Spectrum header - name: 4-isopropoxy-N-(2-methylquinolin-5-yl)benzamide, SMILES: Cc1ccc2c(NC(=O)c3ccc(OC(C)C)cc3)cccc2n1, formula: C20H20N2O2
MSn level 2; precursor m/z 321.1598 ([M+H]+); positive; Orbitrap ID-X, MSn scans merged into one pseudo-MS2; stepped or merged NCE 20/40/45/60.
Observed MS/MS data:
[279.113,65], [160.076,100], [159.092,96], [132.081,37], [131.073,46], [130.065,34], [117.057,68], [91.054,39]
